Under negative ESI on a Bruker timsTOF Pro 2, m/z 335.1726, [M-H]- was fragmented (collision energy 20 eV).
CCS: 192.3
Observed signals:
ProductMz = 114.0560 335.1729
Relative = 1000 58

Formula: C16H24N4O4
Smiles: CC(NC(=O)N1CCC(C(=O)O)C1)c1nc(C2CCCCC2)no1
